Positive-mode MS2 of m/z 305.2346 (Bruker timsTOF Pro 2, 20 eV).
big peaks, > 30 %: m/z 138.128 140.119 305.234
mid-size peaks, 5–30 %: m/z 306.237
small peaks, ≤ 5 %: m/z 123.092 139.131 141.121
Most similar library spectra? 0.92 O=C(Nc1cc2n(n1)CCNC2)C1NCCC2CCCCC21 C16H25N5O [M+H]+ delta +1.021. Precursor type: [M+H]+. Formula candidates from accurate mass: C15H33N2O2P (-2.1 ppm), C17H28N4O (+3.3 ppm), C17H36S2 (+4.9 ppm), C14H32N4OS (-7.8 ppm), C10H25FN10 (+8.4 ppm); 8 CHNOPSFCl formulas within 10 ppm. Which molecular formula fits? C17H28N4O. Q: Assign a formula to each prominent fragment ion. 140.119 C7H14N3+; 138.128 C9H16N+; 123.092 C7H11N2+. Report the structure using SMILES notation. Cc1cc(CCNC(=O)C2NCCC3CCCCC32)nn1C.
